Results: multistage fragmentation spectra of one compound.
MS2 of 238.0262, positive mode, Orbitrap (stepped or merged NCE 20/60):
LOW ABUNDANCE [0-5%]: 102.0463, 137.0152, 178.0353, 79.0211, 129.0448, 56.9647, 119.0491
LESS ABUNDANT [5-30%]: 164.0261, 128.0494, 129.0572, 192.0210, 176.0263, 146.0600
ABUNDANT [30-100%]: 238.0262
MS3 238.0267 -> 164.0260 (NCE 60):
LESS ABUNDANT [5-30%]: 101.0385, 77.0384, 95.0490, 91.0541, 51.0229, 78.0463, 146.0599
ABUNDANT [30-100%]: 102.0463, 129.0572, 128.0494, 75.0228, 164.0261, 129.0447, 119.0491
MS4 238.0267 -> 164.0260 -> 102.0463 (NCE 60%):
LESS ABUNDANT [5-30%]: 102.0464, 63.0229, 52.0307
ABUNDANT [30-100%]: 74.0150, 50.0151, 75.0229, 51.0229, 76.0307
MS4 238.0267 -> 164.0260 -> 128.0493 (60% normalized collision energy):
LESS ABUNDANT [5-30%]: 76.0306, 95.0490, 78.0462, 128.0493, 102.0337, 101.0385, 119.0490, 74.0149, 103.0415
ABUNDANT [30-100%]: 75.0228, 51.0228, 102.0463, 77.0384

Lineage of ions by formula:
C11H9ClNO3+ -(C2H2O3)-> C9H7ClN+ -(ClH)-> C9H6N+
Adduct	[M+H]+
Formula	C11H8ClNO3
Name	6-chloro-1-methyl-4-oxo-1,4-dihydroquinoline-3-carboxylic acid
Smiles	OC(=O)c1cn(C)c2ccc(Cl)cc2c1=O
